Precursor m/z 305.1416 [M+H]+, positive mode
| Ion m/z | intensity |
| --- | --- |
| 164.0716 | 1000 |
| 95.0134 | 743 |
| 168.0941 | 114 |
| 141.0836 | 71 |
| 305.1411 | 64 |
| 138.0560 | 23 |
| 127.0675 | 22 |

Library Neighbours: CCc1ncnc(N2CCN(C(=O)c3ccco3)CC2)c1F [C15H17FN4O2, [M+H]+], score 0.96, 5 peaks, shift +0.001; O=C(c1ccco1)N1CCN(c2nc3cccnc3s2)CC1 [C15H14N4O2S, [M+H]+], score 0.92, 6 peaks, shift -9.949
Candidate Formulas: C17H21ClN2O (+0.3 ppm), C15H17FN4O2 (+2.5 ppm), C12H21ClF4N2 (+4.6 ppm), C18H24S2 (+7.8 ppm), C10H15F3N8 (-9.4 ppm); 33 CHNOPSFCl formulas within 10 ppm
Formula: C15H17FN4O2
Precursor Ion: C15H18FN4O2+
Groups: amide, piperazine, furan, pyrimidine, aryl fluoride
Smiles: Cc1nc(C)c(F)c(N2CCN(C(=O)c3ccco3)CC2)n1
Instrument: Bruker timsTOF Pro 2
Collision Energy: 40 eV
Ccs: 171.0
